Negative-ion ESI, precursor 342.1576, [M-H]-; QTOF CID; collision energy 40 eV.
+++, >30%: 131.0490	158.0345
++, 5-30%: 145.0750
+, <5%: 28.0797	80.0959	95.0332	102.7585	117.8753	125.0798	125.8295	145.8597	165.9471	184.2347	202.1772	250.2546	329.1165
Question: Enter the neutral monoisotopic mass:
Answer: 343.1644
Question: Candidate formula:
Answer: C17H21N5O3
Question: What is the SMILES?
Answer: CCn1nnnc1-c1cccc(NC(=O)C2CCC(C(=O)O)CC2)c1
